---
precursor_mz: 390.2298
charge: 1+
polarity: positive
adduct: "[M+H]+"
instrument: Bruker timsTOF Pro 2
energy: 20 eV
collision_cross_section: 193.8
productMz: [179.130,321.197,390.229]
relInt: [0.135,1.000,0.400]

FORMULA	C23H27N5O
SMILES	c1cccc(Cc2ccccc2NC(=O)CN2CCC(Cn3ccnn3)CC2)c1
NAME	N-(2-benzylphenyl)-2-{4-[(1H-1,2,3-triazol-1-yl)methyl]piperidin-1-yl}acetamide
